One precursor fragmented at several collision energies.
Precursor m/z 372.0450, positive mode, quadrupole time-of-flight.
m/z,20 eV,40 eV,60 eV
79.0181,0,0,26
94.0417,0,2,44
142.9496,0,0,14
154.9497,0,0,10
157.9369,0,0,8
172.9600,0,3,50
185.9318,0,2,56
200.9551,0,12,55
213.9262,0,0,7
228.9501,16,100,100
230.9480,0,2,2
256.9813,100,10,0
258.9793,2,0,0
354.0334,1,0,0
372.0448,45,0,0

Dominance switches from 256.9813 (C10H10BrO3+) to 228.9501 (C8H6BrO3+) across the collision energy range.
Q: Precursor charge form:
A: [M+H]+
Q: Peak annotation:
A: 256.9813 C10H10BrO3+, 228.9501 C8H6BrO3+, 200.9551 C7H6BrO2+, 172.9600 C6H6BrO+, 79.0181 C5H3O+
Q: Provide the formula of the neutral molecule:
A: C15H18BrNO5
Q: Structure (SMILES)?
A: CCOc1c(Br)cc(C(=O)N2CCC(C(=O)O)C2)cc1OC
